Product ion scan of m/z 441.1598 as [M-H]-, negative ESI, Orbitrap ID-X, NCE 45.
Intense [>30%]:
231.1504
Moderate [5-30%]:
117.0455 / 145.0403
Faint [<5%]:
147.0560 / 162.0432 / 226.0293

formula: C22H26N4O4S
smiles: Cc1cccc(CNC(=O)C2CCN(S(=O)(=O)c3ccc(-c4cc(C)[nH]n4)o3)CC2)c1
name: 1-{[5-(3-METHYL-1H-PYRAZOL-5-YL)FURAN-2-YL]SULFONYL}-N-[(3-METHYLPHENYL)METHYL]PIPERIDINE-4-CARBOXAMIDE
